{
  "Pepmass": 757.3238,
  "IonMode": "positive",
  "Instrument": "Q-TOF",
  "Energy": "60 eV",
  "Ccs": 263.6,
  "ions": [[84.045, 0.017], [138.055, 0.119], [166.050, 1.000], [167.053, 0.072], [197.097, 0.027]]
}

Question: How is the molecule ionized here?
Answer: [2M+H]+
Question: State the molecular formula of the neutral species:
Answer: C22H22N2O4
Question: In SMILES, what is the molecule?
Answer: COc1ccc(-c2ccc(CNC(=O)Cn3c(C)cc(O)cc3=O)cc2)cc1
